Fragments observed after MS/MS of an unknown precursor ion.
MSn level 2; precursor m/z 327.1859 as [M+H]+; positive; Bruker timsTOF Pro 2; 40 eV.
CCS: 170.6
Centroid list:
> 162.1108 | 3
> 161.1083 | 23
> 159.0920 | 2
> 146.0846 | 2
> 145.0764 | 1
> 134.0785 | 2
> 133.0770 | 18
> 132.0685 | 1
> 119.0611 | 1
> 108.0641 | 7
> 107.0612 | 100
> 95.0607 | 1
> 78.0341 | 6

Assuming [M+H]+, what neutral mass results? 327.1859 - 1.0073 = 326.1786 Da.
Mass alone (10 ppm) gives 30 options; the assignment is C15H26N4O2S, error +3.0 ppm, RDBE 5.
Annotated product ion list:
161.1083 C10H13N2+, loss of C5H14N2O2S
133.0770 C8H9N2+, loss of C7H18N2O2S
107.0612 C6H7N2+, loss of C9H20N2O2S
78.0341 C5H4N+, loss of C10H23N3O2S
Substructures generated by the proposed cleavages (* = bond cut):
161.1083 *C1CCN(c2ccccn2)CC1
78.0341 *c1ccccn1
What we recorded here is diethyl({methyl[1-(pyridin-2-yl)piperidin-4-yl]sulfamoyl})amine, with formula C15H26N4O2S and SMILES CCN(CC)S(=O)(=O)N(C)C1CCN(c2ccccn2)CC1.
